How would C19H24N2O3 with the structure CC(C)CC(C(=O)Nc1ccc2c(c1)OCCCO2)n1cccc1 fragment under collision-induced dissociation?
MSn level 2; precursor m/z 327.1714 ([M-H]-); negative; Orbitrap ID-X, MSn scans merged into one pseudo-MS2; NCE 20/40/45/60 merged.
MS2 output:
41.9984 11 CNO-
44.9980 8
55.0188 3 C3H3O-
66.0346 24 C4H4N-
78.0350 50 C5H4N-
106.0299 36 C6H4NO-
133.0534 3 C8H7NO-
134.0247 100 C7H4NO2-
134.0611 14 C8H8NO-
136.0404 30 C7H6NO2-
147.0325 3 C8H5NO2-
190.0512 5 C10H8NO3-
327.1714 53 C19H23N2O3-
